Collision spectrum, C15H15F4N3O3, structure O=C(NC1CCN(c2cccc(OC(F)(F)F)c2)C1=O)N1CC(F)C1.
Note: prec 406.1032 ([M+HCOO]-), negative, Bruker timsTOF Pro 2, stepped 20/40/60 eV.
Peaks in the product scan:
82.0295,4.6 C4H4NO-
84.9901,7.0 CF3O-
229.0591,19.5 C10H8F3N2O-
285.0498,25.6 C12H8F3N2O3-
314.0756,9.7 C13H11F3N3O3-
340.0841,4.3
340.0934,14.1
360.0973,100.0 C15H14F4N3O3-
Collision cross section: 191.4
